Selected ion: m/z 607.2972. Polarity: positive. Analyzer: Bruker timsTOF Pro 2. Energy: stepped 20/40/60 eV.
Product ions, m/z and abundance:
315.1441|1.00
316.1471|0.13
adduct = [2M+Na]+
formula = C14H20N4O3
precursor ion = C28H40N8NaO6+
